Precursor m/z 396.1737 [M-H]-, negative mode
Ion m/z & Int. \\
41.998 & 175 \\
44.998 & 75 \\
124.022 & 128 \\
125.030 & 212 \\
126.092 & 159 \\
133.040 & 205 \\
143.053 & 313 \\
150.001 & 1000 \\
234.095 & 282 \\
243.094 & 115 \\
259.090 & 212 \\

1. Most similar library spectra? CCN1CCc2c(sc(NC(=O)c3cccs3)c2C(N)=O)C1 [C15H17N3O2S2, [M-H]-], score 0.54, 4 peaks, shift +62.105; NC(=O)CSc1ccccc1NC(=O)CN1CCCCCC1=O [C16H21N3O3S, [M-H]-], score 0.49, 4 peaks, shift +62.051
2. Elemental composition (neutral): C22H27N3O2S
3. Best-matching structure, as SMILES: NC(=O)c1c(NC(=O)C2CCCCC2)sc2c1CCN(Cc1ccccc1)C2
4. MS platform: Orbitrap ID-X
5. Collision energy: NCE 60%
